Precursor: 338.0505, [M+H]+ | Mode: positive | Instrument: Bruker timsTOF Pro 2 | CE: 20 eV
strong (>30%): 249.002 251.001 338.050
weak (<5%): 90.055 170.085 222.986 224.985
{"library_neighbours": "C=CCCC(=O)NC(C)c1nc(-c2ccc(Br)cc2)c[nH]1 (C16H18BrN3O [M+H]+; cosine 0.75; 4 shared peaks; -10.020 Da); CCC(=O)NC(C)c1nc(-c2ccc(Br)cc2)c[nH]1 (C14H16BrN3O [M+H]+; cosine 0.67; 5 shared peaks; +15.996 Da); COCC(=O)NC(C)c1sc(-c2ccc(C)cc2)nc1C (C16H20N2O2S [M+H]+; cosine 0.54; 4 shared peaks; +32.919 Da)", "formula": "C14H16BrN3O2", "fragments": "249.002 C11H10BrN2+; 222.986 C9H8BrN2+; 90.055 C3H8NO2+", "smiles": "COCC(=O)NC(C)c1nc(-c2ccc(Br)cc2)c[nH]1", "name": "N-{1-[4-(4-bromophenyl)-1H-imidazol-2-yl]ethyl}-2-methoxyacetamide"}
